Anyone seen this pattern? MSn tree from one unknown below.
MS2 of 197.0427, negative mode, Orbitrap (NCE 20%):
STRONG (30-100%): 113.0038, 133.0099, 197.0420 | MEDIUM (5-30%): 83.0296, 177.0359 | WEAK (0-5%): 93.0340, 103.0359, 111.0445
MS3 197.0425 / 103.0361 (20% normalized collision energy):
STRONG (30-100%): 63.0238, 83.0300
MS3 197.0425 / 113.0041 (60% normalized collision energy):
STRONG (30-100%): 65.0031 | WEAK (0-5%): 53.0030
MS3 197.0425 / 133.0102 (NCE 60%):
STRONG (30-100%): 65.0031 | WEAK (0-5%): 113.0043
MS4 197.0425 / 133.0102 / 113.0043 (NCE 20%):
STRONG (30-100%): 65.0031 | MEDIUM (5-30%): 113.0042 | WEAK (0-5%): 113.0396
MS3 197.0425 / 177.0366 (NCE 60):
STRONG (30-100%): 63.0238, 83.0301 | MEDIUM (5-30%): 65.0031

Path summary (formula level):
C7H8F3O3-, minus C2H3FO3 gives C5H5F2-
C7H8F3O3-, minus C2H6F2O gives C5H2FO2-
C7H8F3O3-, minus C2H5FO gives C5H3F2O2-, minus FH gives C5H2FO2-
C7H8F3O3-, minus FH gives C7H7F2O3-
{"adduct": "[M-H]-", "formula": "C7H9F3O3", "smiles": "C1(C(=O)O)C(C)OCC1C(F)(F)F"}
